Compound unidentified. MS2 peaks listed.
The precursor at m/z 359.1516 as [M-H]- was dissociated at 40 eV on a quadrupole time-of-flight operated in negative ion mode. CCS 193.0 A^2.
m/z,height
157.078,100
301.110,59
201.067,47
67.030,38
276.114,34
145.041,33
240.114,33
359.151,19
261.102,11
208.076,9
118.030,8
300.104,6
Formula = C21H20N4O2
Smiles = O=C(Nc1ccccc1C(=O)NC1CC1)c1cccc(Cn2ccnc2)c1
